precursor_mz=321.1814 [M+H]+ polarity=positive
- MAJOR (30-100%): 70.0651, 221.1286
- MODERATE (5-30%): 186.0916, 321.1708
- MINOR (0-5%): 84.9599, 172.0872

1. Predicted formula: C17H24N2O4
2. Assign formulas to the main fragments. 221.1286 C12H17N2O2+, 186.0916 C12H12NO+, 70.0651 C4H8N+
3. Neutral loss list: C5H8O2 (a Boc group, as isobutene + CO2) to 221.1286
4. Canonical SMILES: COc1ccc(NC(=O)C2CCCN2C(=O)OC(C)(C)C)cc1
5. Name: tert-butyl 2-[(4-methoxyphenyl)carbamoyl]pyrrolidine-1-carboxylate
6. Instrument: Orbitrap ID-X, MSn scans merged into one pseudo-MS2
7. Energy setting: NCE 20/40/45/60 merged
